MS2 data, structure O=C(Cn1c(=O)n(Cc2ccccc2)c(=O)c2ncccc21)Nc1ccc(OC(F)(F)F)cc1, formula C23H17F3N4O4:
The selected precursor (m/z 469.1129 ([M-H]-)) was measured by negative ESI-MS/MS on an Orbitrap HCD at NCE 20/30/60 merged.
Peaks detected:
[84.990, 21] CF3O-
[119.024, 22]
[133.040, 10]
[157.028, 6]
[176.032, 10]
[201.017, 59]
[237.066, 6]
[252.077, 95] C14H10N3O2-
[255.077, 5]
[266.093, 50] C15H12N3O2-
[292.072, 100] C16H10N3O3-
[469.113, 25] C23H16F3N4O4-
